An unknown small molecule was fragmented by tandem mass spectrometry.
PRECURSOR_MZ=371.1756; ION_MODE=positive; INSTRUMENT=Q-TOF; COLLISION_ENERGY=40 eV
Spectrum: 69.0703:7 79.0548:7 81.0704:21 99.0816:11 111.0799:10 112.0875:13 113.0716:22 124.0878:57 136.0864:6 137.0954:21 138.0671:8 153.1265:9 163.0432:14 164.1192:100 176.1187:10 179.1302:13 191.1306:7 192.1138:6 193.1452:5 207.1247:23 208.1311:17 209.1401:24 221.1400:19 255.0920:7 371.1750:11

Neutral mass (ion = [M+H]+): 371.1756 - 1.0073 = 370.1683 Da.
Candidates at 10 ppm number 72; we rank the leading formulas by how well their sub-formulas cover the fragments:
C15H24FN6O2P +0.2 ppm, 100%
C14H20F2N8O2 +1.6 ppm, 100%
C16H26N4O4S +2.3 ppm, 100%
C17H19FN8O +4.7 ppm, 100%
Fragments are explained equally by C16H26N4O4S and C14H20F2N8O2; identified formula C16H26N4O4S (+2.3 ppm, RDBE 6).
Assigned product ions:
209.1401 C10H17N4O+, loss of C6H10O3S
207.1247 C10H15N4O+, loss of C6H12O3S
164.1192 C9H14N3+, loss of C7H13NO4S
124.0878 C6H10N3+, loss of C10H17NO4S
113.0716 C5H9N2O+, loss of C11H18N2O3S
Fragment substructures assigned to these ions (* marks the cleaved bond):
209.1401 *NC1CCCN(c2cc(C)nn2C)C1=O
207.1247 *NC1CCCN(c2cc(C)nn2C)C1=O
124.0878 *CN(*)c1cc(C)nn1C
113.0716 *NC1CCCN(*)C1=O
Identified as O=C1C(NS(=O)(=O)CC2CCOCC2)CCCN1c1cc(C)nn1C (molecular formula C16H26N4O4S).
